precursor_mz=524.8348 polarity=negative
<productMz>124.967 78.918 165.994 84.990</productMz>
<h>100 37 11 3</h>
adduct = [M-H]-
neutral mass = 525.8421
formula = C13H6Br2F6N2O2S
diagnostic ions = 78.918 = bromide
groups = amide; benzene ring; thiazole; trifluoromethyl; aryl bromide
smiles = Cc1nc(C(F)(F)F)c(C(=O)Nc2c(Br)cc(OC(F)(F)F)cc2Br)s1
name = Thifluzamide
instrument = Orbitrap ID-X
collision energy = NCE 60%
